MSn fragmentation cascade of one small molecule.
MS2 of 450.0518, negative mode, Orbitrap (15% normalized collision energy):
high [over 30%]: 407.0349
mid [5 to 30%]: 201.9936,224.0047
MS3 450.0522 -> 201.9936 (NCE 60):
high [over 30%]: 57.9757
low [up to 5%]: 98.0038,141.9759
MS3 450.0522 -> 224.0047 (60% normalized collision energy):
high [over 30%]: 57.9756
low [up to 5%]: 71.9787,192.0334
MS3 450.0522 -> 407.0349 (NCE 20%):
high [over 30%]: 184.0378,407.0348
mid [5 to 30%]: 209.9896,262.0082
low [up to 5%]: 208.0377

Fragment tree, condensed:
C18H12ClF3N7S- -(C9H5F3N4)-> C9H7ClN3S-
C18H12ClF3N7S- -(HN3)-> C18H11ClF3N4S-
- What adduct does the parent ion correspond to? [M-H]-
- From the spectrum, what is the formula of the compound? C18H13ClF3N7S
- Connectivity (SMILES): Cn1c(SCc2nnnn2-c2ccc(C(F)(F)F)cc2)nnc1-c1ccccc1Cl
